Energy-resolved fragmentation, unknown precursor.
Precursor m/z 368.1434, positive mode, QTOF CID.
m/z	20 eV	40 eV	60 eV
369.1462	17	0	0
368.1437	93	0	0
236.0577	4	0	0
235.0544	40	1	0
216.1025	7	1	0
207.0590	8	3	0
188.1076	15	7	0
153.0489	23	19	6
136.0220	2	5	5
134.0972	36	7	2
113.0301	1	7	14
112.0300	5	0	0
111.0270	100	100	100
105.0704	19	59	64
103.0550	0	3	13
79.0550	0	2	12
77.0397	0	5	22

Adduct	[M+H]+
Fragments	188.1076 C12H14NO+, 153.0489 C7H9N2S+, 134.0972 C9H12N+, 111.0270 C6H7S+, 105.0704 C8H9+, 103.0550 C8H7+, 79.0550 C6H7+, 77.0397 C6H5+
Formula	C20H21N3O2S
Smiles	Cc1ccc(Cc2noc(C3CC(=O)N(CCc4ccccc4)C3)n2)s1
Name	4-{3-[(5-methylthiophen-2-yl)methyl]-1,2,4-oxadiazol-5-yl}-1-(2-phenylethyl)pyrrolidin-2-one
